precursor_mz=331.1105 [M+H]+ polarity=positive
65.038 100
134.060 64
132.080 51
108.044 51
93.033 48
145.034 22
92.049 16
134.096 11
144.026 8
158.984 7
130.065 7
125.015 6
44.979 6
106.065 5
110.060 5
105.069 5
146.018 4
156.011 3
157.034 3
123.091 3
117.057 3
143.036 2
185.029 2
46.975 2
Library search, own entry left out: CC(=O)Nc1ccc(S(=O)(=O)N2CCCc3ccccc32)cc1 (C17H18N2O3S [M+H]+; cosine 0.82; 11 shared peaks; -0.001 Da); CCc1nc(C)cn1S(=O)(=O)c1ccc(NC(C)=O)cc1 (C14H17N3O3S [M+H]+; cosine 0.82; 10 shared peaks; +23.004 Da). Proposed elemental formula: C17H18N2O3S. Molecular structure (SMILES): CC(=O)Nc1ccc(S(=O)(=O)N2CCc3ccccc3C2)cc1. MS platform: Orbitrap ID-X. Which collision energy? NCE 60%.
